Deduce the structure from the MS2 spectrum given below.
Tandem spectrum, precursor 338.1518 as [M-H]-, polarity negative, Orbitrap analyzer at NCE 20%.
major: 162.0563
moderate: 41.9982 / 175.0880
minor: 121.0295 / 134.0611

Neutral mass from [M-H]-: 338.1518 + 1.0073 = 339.1591 Da.
Even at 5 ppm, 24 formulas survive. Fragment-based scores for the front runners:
C16H22FN3O4 -1.1 ppm, 100%
C19H21N3O3 +2.3 ppm, 100%
C14H22ClN7O +4.8 ppm, 100%
Candidate C19H21N3O3 preferred (+2.3 ppm, RDBE 11); candidates such as C16H22FN3O4 achieve the same coverage only with more heteroatom kinds.
Taking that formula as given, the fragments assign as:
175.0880 C10H11N2O-, loss of C9H9NO2
162.0563 C9H8NO2-, loss of C10H12N2O
134.0611 C8H8NO-, loss of C11H12N2O2
41.9982 CNO-, loss of C18H20N2O2; cyanate
Structural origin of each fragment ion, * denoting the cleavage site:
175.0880 *Nc1ccc2c(c1)CCC(=O)N2C
162.0563 *C(=O)NCC(O)c1ccccc1
134.0611 *NCC(O)c1ccccc1
Structure: CN1C(=O)CCc2cc(NC(=O)NCC(O)c3ccccc3)ccc21 (C19H21N3O3).
Stereochemistry: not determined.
